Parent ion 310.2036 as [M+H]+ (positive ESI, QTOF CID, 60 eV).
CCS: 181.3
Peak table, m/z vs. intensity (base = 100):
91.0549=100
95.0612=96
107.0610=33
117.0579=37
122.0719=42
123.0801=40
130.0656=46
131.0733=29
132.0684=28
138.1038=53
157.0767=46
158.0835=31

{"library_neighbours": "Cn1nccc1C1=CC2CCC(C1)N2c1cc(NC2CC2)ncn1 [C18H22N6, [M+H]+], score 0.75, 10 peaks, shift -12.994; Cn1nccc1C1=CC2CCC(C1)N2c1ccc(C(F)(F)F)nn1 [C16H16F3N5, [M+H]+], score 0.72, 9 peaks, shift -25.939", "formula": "C18H23N5", "groups": "pyrrolidine, pyrazole, pyrimidine", "smiles": "CC(C)c1nccc(N2C3C=C(c4ccnn4C)CC2CC3)n1"}
